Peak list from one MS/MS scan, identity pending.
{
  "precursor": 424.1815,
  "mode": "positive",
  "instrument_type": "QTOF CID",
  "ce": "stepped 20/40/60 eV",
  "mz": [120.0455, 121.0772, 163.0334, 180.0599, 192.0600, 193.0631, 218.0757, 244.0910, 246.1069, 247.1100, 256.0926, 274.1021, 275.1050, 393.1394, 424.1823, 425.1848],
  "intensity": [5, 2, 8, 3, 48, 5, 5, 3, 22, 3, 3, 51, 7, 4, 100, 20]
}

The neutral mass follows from [M+H]+ as 424.1815 - 1.0073 = 423.1742 Da.
Formula: C22H25N5O2S, +3.1 ppm, RDBE 13 (one of 147 candidates at 10 ppm).
Fragment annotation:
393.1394 C21H21N4O2S+, loss of methylamine (CH5N)
274.1021 C14H16N3OS+, loss of C8H10N2O
256.0926 C14H14N3S+, loss of C8H12N2O2
246.1069 C13H16N3S+, loss of C9H10N2O2
244.0910 C13H14N3S+, loss of C9H12N2O2
218.0757 C11H12N3S+, loss of C11H14N2O2
192.0600 C9H10N3S+, loss of C13H16N2O2
163.0334 C8H7N2S+, loss of C14H19N3O2
120.0455 C7H6NO+, loss of C15H20N4OS
Q: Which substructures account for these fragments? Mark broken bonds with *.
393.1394 *C(=O)c1ccc(NC(=O)C2CCN(c3ncnc4sc(C)c(C)c34)CC2)cc1
274.1021 *C(=O)C1CCN(c2ncnc3sc(C)c(C)c23)CC1
246.1069 *C1CCN(c2ncnc3sc(C)c(C)c23)CC1
244.0910 *C1CCN(c2ncnc3sc(C)c(C)c23)CC1
These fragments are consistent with 1-{5,6-dimethylthieno[2,3-d]pyrimidin-4-yl}-N-[4-(methylcarbamoyl)phenyl]piperidine-4-carboxamide, C22H25N5O2S (CNC(=O)c1ccc(NC(=O)C2CCN(c3ncnc4sc(C)c(C)c34)CC2)cc1).
